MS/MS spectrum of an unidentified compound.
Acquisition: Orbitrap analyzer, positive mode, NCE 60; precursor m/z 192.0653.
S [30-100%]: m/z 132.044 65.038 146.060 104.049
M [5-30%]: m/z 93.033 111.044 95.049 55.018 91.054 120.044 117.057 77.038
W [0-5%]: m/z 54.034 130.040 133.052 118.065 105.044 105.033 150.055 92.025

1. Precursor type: [M+H]+
2. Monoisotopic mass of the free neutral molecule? 191.0582
3. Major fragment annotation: 146.060 C9H8NO+; 132.044 C8H6NO+; 120.044 C7H6NO+; 104.049 C7H6N+; 55.018 C3H3O+
4. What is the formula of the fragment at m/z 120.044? C7H6NO+
5. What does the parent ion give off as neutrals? CH2O2 (formic acid (or H2O + CO)) to 146.060, C2H4O2 (acetic acid) to 132.044
6. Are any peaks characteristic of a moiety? 77.038 = phenyl
7. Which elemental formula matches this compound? C10H9NO3
8. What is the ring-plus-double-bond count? 7
9. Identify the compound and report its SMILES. O=C(O)CCc1nc2ccccc2o1
